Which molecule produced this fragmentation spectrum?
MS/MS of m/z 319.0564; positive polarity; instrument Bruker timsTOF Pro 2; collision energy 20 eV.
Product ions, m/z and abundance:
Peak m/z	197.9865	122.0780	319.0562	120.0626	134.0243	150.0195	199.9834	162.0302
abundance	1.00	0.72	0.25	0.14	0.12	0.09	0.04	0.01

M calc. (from [M+H]+): 319.0564 - 1.0073 = 318.0491 Da
Taking C12H12F2N2O4S from the 88 candidates at 10 ppm (+1.7 ppm error, RDBE 7).
Fragment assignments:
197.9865 C7H4NO4S+, loss of C5H9F2N
122.0780 C5H10F2N+, loss of C7H3NO4S
120.0626 C5H8F2N+, loss of C7H5NO4S
Which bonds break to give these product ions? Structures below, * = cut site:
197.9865 *S(=O)(=O)c1ccc2[nH]c(=O)oc2c1
122.0780 *N1CCCC1C(F)F
120.0626 *N1CCCC1C(F)F
The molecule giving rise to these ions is O=c1[nH]c2ccc(S(=O)(=O)N3CCCC3C(F)F)cc2o1 (C12H12F2N2O4S).
